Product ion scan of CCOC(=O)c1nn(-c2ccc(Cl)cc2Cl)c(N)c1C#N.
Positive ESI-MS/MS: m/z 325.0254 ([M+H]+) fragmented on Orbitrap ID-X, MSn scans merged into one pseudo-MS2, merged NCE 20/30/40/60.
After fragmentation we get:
296.9943 (999), 216.0198 (724), 189.0087 (159), 137.0026 (132), 161.9978 (129), 278.9838 (104), 181.0508 (88), 325.0246 (53)
